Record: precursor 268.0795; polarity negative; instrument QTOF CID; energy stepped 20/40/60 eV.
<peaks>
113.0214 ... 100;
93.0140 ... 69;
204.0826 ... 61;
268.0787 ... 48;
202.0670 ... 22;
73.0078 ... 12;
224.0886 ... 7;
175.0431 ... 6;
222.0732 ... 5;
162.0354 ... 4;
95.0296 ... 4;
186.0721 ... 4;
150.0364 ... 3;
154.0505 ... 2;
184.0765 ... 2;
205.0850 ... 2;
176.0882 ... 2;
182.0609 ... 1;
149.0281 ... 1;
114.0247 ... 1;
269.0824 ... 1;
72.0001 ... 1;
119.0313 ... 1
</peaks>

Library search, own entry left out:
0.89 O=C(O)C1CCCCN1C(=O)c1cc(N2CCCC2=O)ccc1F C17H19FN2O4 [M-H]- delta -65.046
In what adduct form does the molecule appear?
[M-H]-
Molecular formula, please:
C13H13F2NO3
Write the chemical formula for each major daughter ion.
204.0826 C12H11FNO-, 202.0670 C12H9FNO-, 113.0214 C6H3F2-, 93.0140 C6H2F-, 73.0078 C6H-
Canonical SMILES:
O=C(O)C1CCCCN1C(=O)c1cc(F)ccc1F
